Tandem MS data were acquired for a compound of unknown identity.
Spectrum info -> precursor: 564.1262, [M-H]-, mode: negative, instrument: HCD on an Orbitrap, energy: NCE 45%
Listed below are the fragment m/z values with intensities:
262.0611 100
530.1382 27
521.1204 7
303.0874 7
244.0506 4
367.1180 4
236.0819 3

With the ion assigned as [M-H]-, the free molecule has mass 564.1262 + 1.0073 = 565.1335.
334 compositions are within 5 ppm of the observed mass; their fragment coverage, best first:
C31H23F4NO3S 0.0 ppm, 100%
C23H28ClN7O4S2 +0.4 ppm, 100%
C29H23N7O2S2 -3.5 ppm, 100%
Tied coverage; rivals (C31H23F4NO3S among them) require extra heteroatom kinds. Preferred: C29H23N7O2S2, -3.5 ppm, RDBE 22.
Peak-by-peak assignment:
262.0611 C15H8N3O2-, loss of C14H14N4S2
244.0506 C15H6N3O-, loss of C14H16N4OS2
236.0819 C14H10N3O-, loss of C15H12N4OS2
Candidate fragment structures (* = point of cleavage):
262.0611 *C(=O)Nc1nc2ccc(C(=O)c3ccccc3)cc2[nH]1
236.0819 *Nc1nc2ccc(C(=O)c3ccccc3)cc2[nH]1
Structure: n1c(C(=O)Nc2nc3ccc(C(=O)c4ccccc4)cc3[nH]2)csc1C1CCN(c2ncnc3ccsc23)CC1 (C29H23N7O2S2).
